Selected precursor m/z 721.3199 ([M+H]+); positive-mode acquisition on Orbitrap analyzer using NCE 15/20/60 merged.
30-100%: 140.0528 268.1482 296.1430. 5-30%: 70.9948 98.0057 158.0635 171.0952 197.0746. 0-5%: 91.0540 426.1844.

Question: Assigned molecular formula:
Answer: C37H48N6O5S2
Question: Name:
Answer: ritonavir
Question: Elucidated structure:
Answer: CC(C)c1nc(CN(C)C(=O)NC(C(=O)NC(Cc2ccccc2)CC(O)C(Cc2ccccc2)NC(=O)OCc2cncs2)C(C)C)cs1
